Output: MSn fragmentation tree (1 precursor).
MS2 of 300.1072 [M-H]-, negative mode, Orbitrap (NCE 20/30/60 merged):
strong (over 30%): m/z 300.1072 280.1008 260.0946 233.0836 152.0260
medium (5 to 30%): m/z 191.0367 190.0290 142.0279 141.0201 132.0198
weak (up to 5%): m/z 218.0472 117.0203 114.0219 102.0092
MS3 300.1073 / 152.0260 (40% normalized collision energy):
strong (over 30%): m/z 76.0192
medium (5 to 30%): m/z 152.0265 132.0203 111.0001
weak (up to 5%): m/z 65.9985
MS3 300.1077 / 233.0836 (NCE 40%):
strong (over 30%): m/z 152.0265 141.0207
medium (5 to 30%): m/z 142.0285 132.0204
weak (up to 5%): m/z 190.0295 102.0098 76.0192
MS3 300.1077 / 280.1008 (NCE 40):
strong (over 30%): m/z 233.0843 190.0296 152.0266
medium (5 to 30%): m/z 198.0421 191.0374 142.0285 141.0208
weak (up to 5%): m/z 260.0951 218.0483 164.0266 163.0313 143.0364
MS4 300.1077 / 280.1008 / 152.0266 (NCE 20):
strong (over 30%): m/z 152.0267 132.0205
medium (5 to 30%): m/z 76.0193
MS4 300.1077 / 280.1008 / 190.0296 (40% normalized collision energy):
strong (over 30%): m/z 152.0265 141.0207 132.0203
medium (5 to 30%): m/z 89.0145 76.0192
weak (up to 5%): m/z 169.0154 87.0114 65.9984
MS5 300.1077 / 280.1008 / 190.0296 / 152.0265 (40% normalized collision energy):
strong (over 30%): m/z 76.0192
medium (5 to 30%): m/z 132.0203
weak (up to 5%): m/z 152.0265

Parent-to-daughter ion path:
C12H13F3N5O-, minus C6H10F2N2 gives C6H3FN3O-
C12H13F3N5O-, minus FH gives C12H12F2N5O-, minus C6H9FN2 gives C6H3FN3O-
Q: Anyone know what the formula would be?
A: C12H14F3N5O
Q: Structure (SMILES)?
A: Cc1[nH]nc(C(F)(F)F)c1C(=O)Nc1cnn(C(C)C)c1
